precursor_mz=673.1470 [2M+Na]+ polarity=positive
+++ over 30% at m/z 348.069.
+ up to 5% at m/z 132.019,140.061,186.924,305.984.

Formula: C13H10F3N5O2
Smiles: Cn1cnn(Cc2nc(-c3cccc(C(F)(F)F)c3)no2)c1=O
Instrument: Bruker timsTOF Pro 2
Collision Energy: 60 eV
Ccs: 219.8
